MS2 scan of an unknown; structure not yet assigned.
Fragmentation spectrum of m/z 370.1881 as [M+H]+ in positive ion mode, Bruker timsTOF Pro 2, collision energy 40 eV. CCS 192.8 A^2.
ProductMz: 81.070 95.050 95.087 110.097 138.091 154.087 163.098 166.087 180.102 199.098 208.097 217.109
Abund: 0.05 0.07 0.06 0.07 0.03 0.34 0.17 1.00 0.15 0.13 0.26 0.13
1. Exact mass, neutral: 369.1801
2. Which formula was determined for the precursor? C19H24N5O3+
3. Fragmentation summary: 208.097 C11H14NO3+; 166.087 C9H12NO2+; 154.087 C8H12NO2+
4. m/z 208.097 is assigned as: C11H14NO3+
5. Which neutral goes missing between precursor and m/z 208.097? C8H10N4
6. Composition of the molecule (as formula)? C19H23N5O3
7. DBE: 11
8. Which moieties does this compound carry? amide; imide; pyridine; pyrazole
9. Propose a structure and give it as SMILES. Cc1nn(C)c2ncc(NC(=O)CCN3C(=O)C4CCCCC4C3=O)cc12
